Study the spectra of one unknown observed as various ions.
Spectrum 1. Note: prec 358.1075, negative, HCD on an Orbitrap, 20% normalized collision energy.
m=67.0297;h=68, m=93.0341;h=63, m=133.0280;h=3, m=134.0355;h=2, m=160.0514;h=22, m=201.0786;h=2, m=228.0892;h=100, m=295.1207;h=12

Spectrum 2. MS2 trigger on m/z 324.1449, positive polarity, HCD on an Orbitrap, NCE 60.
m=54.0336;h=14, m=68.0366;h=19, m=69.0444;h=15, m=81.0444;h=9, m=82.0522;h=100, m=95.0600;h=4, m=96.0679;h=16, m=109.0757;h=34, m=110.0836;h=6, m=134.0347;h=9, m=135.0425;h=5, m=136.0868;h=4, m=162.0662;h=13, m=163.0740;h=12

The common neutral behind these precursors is 323.1381 from 358.1075 as [M+Cl]-; 323.1376 from 324.1449 as [M+H]+.
Q: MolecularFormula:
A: C17H17N5O2
Q: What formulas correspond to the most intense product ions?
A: from the [M+H]+ precursor, 109.0757 C6H9N2+; 96.0679 C5H8N2+; 82.0522 C4H6N2+; 69.0444 C3H5N2+; 68.0366 C3H4N2+
Q: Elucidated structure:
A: N#Cc1nc(COc2ccccc2)oc1NCCCn1ccnc1
